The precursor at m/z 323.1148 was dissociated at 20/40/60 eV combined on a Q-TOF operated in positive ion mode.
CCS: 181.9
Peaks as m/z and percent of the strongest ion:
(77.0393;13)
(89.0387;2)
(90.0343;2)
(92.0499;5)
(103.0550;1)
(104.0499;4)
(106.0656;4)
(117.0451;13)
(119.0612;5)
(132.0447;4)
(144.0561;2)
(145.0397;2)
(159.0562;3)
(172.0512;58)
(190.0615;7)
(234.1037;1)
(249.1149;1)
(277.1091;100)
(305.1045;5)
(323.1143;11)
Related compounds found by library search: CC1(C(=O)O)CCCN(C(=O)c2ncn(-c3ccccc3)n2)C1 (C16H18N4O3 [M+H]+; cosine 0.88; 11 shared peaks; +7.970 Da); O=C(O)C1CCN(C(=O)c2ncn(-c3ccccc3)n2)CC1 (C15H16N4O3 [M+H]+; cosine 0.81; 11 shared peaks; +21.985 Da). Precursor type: [M+H]+. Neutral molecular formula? C17H14N4O3. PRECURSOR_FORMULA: C17H15N4O3+. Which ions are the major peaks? 305.1045 C17H13N4O2+, 277.1091 C16H13N4O+, 172.0512 C9H6N3O+, 132.0447 C8H6NO+, 106.0656 C7H8N+, 104.0499 C7H6N+, 92.0499 C6H6N+, 77.0393 C6H5+. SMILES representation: O=C(O)Cc1cccc(NC(=O)c2ncn(-c3ccccc3)n2)c1.
